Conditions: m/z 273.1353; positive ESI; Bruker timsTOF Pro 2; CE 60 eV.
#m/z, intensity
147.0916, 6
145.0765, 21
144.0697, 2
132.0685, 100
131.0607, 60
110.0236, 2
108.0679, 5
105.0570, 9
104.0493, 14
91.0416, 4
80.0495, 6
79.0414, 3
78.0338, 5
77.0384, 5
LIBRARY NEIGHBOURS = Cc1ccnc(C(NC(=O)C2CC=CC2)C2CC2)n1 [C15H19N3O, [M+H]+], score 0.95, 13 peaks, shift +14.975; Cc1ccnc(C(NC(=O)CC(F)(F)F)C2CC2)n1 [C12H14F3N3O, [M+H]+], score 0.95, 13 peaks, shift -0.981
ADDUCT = [M+H]+
CANDIDATE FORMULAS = C14H16N4O2 (+2.6 ppm), C10H21FO7 (+3.3 ppm), C14H24OS2 (+4.3 ppm), C11H20ClF3N2 (+4.8 ppm), C13H20O6 (+7.5 ppm); 20 CHNOPSFCl formulas within 10 ppm
FORMULA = C14H16N4O2
FRAGMENTS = 145.0765 C9H9N2+; 132.0685 C8H8N2+; 131.0607 C8H7N2+; 105.0570 C7H7N+; 104.0493 C7H6N+
RDBE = 9
SMILES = Cc1ccnc(C(NC(=O)c2cc(C)on2)C2CC2)n1
